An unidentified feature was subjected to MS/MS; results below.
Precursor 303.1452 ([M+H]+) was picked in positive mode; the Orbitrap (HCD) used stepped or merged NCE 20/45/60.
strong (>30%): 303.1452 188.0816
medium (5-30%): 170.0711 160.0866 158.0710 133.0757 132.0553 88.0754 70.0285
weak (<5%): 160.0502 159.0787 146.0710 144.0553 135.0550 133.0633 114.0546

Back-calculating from [M+H]+, 303.1452 - 1.0073 yields a neutral mass of 302.1379 Da.
A 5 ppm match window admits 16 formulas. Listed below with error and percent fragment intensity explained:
C15H18N4O3 +0.1 ppm, 100%
C13H20F2N4S +0.8 ppm, 38%
C7H20ClFN8O2 -0.8 ppm, 45%
C9H19N8O2P +3.5 ppm, 90%
C15H18N4O3 explains the most fragment signal, so it is taken as the formula (+0.1 ppm, 9 rings plus double bonds).
Key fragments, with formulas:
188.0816 C10H10N3O+, loss of C5H9NO2
170.0711 C10H8N3+, loss of C5H11NO3
160.0866 C9H10N3+, loss of C6H9NO3
133.0757 C8H9N2+, loss of C7H10N2O3
132.0553 C7H6N3+, loss of C8H13NO3
88.0754 C4H10NO+, loss of C11H9N3O2
70.0285 C3H4NO+, loss of C12H15N3O2
Portions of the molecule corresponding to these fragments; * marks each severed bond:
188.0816 *C1CN(c2cnccc2C#N)CCO1
160.0866 *CCN(C*)c1cnccc1C#N
88.0754 *N1CCOCC1
The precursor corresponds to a C15H18N4O3 species with structure C(#N)c1ccncc1N1CCOC(C(=O)N2CCOCC2)C1.
